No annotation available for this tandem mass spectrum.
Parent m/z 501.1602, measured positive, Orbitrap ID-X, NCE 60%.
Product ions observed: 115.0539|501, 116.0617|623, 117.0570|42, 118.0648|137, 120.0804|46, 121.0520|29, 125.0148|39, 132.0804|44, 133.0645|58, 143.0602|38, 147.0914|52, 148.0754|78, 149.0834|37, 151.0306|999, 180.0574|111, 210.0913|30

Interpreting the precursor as [M+H]+ gives M = 501.1602 - 1.0073, i.e. 500.1529 Da.
Mass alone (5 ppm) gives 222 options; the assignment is C26H29ClN2O4S, error -1.5 ppm, RDBE 13.
Observed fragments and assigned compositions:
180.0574 C10H11ClN+, loss of C16H19NO4S
151.0306 C9H8Cl+, loss of C17H22N2O4S
118.0648 C8H8N+, loss of C18H22ClNO4S
116.0617 C9H8+, loss of C17H22ClN2O4S
115.0539 C9H7+, loss of C17H23ClN2O4S
Parts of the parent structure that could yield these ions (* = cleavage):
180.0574 *N(C)CC=Cc1ccc(Cl)cc1
151.0306 *CC=Cc1ccc(Cl)cc1
118.0648 *c1ccccc1CN(*)C
116.0617 *CC=Cc1ccc(*)cc1
Compound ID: kn-93; molecular formula C26H29ClN2O4S; SMILES c1(Cl)ccc(C=CCN(C)Cc2ccccc2N(CCO)S(=O)(=O)c2ccc(OC)cc2)cc1
Which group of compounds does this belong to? Benzene and substituted derivatives / Sulfanilides
